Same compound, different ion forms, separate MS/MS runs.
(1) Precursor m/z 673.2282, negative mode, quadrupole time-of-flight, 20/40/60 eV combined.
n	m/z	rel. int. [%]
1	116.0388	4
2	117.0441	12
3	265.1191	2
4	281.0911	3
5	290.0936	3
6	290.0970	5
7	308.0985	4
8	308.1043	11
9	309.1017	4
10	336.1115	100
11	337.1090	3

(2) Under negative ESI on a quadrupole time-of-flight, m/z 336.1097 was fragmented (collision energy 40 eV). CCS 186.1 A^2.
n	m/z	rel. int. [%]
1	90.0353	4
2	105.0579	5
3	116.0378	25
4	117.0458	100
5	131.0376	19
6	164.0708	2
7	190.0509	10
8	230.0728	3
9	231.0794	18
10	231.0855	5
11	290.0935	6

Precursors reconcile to 337.1177 from 673.2282 as [2M-H]-, 337.1170 from 336.1097 as [M-H]-.
Question: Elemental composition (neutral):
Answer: C17H15N5O3
Question: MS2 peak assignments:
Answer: from the [2M-H]- precursor, 336.1115 C17H14N5O3-
Question: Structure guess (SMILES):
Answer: COC(=O)c1ccc(C)c(NC(=O)c2ccc(-n3cnnn3)cc2)c1
